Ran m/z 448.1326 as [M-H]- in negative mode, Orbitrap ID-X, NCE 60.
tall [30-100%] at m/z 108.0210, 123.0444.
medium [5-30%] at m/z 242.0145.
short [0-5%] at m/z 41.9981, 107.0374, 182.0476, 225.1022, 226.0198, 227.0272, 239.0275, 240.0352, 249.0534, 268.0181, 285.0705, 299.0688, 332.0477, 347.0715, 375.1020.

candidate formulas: C22H25F2N3OS2 (-1.9 ppm), C24H23N3O4S (-2.3 ppm), C13H24F4N7O2PS (+2.9 ppm), C17H29ClN5O3PS (-4.1 ppm); 124 CHNOPSFCl formulas within 5 ppm
formula: C24H23N3O4S
groups: amide, lactam, methoxy, benzene ring, pyridine
smiles: COc1ccccc1OCC(=O)Nc1ccc2c(c1)Sc1ncccc1C(=O)N2C(C)C
